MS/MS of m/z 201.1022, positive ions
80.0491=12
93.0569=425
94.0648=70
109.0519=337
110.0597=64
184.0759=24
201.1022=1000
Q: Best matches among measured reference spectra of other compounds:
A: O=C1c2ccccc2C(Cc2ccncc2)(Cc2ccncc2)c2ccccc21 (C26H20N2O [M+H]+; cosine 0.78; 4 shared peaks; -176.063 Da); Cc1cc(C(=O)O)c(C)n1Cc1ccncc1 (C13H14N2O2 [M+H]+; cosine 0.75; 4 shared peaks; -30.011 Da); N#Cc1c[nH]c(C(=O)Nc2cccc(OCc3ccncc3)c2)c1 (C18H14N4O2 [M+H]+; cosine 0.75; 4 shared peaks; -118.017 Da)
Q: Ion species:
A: [M+H]+
Q: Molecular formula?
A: C12H12N2O
Q: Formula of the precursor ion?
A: C12H13N2O+
Q: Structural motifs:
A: phenol, aniline nitrogen, benzene ring, pyridine
Q: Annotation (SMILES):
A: Oc1ccccc1NCc1ccccn1
Q: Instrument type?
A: Orbitrap ID-X
Q: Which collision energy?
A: 20% (normalized)
